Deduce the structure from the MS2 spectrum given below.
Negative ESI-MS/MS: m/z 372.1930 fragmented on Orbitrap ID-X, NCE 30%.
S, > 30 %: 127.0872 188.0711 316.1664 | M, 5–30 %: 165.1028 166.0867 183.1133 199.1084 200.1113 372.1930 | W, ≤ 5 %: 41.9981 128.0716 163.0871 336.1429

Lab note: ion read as [M-H]-, so M = 372.1930 + 1.0073 = 373.2003 Da.
Candidates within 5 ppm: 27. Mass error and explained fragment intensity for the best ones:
C20H27N3O4 +0.3 ppm, 97%
C13H27N9O2S -1.5 ppm, 100%
C14H28N7O3P +3.1 ppm, 97%
Rather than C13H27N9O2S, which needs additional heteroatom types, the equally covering C20H27N3O4 is selected (+0.3 ppm, RDBE 9).
Main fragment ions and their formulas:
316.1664 C17H22N3O3-, loss of C3H4O
188.0711 C11H10NO2-, loss of C9H16N2O2
183.1133 C9H15N2O2-, loss of C11H11NO2
165.1028 C9H13N2O-, loss of C11H13NO3
127.0872 C6H11N2O-, loss of C14H15NO3
Which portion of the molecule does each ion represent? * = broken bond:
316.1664 *N1CCCCC1C(=O)NC1CC(=O)N(c2cccc(OC)c2)C1
188.0711 *C1CC(=O)N(c2cccc(OC)c2)C1
183.1133 *NC(=O)C1CCCCN1C(=O)CC
127.0872 *NC(=O)C1CCCCN1*
We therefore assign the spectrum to CCC(=O)N1CCCCC1C(=O)NC1CC(=O)N(c2cccc(OC)c2)C1, a compound of formula C20H27N3O4.
